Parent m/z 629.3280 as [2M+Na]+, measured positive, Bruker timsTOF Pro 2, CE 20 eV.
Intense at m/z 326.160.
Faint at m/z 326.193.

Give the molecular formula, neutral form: C15H21N5O2
